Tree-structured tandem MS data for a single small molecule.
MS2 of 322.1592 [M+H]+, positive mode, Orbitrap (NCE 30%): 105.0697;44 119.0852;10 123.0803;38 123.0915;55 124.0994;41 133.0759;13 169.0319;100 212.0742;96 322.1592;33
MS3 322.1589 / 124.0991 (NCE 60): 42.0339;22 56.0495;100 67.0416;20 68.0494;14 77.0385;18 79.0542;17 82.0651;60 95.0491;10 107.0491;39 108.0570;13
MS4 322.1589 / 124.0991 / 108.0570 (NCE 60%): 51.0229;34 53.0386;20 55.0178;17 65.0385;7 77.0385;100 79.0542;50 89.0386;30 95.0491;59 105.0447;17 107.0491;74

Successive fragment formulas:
C16H24N3O2S+, minus C9H12NO2S gives C7H12N2+
FORMULA	C16H23N3O2S
SMILES	Cc1ccc(C)c(S(=O)(=O)N(C)Cc2c(C)nn(C)c2C)c1
